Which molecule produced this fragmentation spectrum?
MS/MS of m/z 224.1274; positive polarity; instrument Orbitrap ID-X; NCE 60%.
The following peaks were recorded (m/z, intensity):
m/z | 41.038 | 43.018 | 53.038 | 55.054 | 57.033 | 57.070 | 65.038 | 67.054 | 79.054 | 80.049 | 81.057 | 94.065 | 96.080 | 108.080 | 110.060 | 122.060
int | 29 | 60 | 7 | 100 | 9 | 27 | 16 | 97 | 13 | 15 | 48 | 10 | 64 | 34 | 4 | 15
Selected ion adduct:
[M+H]+
Neutral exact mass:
223.1208
What's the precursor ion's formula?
C12H18NO3+
Product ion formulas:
96.080 C6H10N+; 67.054 C5H7+; 55.054 C4H7+
Fragment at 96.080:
C6H10N+
Q: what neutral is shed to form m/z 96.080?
C6H8O3
What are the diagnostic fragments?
57.070 = butyl cation
MolecularFormula:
C12H17NO3
double_bond_equivalents:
5
Q: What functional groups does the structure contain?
carboxylic acid
Annotation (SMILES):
Cc1cc(C(=O)O)c(C)n1C1CCOCC1
